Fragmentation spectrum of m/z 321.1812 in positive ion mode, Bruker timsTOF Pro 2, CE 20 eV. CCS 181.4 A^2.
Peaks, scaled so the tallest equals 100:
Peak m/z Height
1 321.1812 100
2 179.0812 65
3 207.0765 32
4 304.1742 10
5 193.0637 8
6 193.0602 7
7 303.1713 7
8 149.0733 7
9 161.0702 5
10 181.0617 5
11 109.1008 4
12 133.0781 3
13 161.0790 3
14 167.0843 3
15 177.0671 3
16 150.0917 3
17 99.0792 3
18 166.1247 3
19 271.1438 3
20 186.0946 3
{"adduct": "[M+H]+", "neutral_mass": "320.1736", "precursor_ion": "C17H25N2O4+", "fragments": "303.1713 C17H23N2O3+; 207.0765 C10H11N2O3+; 193.0602 C9H9N2O3+; 181.0617 C8H9N2O3+; 179.0812 C9H11N2O2+; 161.0702 C9H9N2O+; 133.0781 C8H9N2+; 109.1008 C8H13+", "neutral_losses": "H2O (water) to 303.1713", "formula": "C17H24N2O4", "rdbe": "7", "groups": "carboxylic acid, amide, methoxy, pyridine", "smiles": "C(C)C1(CC)C(OC)CC1N(C)C(=O)c1ccnc(C(=O)O)c1"}
